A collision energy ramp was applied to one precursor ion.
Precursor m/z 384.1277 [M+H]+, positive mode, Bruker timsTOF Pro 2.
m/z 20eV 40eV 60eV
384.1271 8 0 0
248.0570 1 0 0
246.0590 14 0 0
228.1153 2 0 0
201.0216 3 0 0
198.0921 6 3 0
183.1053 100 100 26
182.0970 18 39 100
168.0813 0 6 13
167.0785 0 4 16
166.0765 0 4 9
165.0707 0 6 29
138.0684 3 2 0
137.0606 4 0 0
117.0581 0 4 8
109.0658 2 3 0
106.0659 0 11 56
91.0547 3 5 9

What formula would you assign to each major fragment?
246.0590 C13H12NO2S+, 182.0970 C13H12N+, 165.0707 C13H9+, 106.0659 C7H8N+
Q: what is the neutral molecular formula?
C21H21NO4S
Q: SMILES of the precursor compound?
COc1ccc(OC)c(S(=O)(=O)Nc2ccccc2Cc2ccccc2)c1
Putative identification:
N-(2-benzylphenyl)-2,5-dimethoxybenzene-1-sulfonamide
